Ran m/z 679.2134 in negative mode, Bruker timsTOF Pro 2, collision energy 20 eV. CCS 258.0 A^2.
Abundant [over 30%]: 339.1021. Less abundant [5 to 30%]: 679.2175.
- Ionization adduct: [2M-H]-
- Based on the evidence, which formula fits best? C15H20N2O5S
- Note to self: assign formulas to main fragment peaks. 339.1021 C15H19N2O5S-
